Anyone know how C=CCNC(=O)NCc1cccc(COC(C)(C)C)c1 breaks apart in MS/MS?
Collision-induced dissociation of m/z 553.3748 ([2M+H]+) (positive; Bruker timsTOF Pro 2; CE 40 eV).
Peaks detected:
120.082, int 48
131.086, int 165
143.086, int 212
160.112, int 93
186.092, int 87
203.119, int 999
221.129, int 244
Ion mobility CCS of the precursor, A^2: 233.4
